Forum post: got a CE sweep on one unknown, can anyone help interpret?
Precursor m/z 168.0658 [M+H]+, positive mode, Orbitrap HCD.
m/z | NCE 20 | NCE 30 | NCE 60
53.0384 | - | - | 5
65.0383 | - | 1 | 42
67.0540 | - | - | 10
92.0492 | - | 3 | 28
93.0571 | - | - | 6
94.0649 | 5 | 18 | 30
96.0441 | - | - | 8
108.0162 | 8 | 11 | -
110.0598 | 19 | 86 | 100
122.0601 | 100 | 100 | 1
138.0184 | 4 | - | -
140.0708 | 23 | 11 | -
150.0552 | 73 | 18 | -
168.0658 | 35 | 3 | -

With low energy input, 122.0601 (C7H8NO+) is the prominent product ion; with high energy input, 110.0598 (C6H8NO+) is.
1. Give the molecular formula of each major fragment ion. 150.0552 C8H8NO2+, 140.0708 C7H10NO2+, 122.0601 C7H8NO+, 110.0598 C6H8NO+, 94.0649 C6H8N+, 92.0492 C6H6N+
2. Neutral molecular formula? C8H9NO3
3. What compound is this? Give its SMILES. Cc1cccn(CC(=O)O)c1=O
